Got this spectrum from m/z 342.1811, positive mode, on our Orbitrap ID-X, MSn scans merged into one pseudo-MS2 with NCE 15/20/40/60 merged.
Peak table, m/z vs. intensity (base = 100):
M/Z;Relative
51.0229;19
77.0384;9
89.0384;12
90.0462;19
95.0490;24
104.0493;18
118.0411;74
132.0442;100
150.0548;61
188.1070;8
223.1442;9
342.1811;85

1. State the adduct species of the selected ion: [M+H]+
2. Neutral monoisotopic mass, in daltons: 341.1739
3. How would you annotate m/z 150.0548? C8H8NO2+
4. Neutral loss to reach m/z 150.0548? C11H16N2O
5. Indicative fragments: 77.0384 = phenyl
6. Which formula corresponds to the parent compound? C19H23N3O3
7. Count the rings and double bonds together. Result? 10
8. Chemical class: N-phenylureas
9. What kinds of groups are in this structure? amide, urea, benzene ring
10. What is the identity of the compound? Nexturastat A
11. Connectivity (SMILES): CCCCN(Cc1ccc(C(=O)NO)cc1)C(=O)Nc1ccccc1
